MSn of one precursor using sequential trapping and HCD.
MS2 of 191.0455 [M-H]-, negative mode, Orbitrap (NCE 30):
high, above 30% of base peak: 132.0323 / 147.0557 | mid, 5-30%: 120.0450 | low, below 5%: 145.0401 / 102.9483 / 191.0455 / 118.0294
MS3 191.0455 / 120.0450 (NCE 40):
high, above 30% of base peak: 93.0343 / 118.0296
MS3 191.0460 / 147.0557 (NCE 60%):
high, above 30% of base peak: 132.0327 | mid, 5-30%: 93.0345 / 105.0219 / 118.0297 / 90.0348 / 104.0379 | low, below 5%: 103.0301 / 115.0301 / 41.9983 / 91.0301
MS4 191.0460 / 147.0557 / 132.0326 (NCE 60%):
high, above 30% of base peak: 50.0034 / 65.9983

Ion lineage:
C9H7N2O3-, minus CO2 gives C8H7N2O-, minus CH3 gives C7H4N2O-
MolecularFormula: C9H8N2O3
Identify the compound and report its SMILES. n1cc2cc(C(=O)O)cc(O)c2n1C
Compound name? 7-hydroxy-1-methyl-1H-indazole-5-carboxylic acid
